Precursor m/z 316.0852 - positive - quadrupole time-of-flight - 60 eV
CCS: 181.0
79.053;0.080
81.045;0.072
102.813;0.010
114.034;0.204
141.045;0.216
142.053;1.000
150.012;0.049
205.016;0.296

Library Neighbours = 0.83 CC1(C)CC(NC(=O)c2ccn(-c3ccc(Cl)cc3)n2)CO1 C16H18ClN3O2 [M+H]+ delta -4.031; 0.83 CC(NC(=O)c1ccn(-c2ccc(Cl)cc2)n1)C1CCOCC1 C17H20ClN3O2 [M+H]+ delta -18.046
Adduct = [M+H-NH3]+
Formula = C16H17ClN4O2
Smiles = NC(=O)C1(NC(=O)c2ccn(-c3ccc(Cl)cc3)n2)CCCC1
